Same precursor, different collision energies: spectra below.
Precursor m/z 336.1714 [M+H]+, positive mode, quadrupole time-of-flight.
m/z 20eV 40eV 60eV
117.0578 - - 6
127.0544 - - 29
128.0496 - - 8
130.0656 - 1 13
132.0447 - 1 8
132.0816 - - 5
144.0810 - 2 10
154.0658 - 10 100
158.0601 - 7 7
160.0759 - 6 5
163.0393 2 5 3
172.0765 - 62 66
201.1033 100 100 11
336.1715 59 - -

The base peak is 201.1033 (C12H13N2O+) when the collision energy is low and 154.0658 (C11H8N+) when it is high.
fragments: 201.1033 C12H13N2O+, 172.0765 C11H10NO+, 154.0658 C11H8N+, 130.0656 C9H8N+, 127.0544 C10H7+
formula: C20H21N3O2
smiles: Cc1ccccc1NC(=O)CN1CCC2(C1)C(=O)Nc1ccccc12
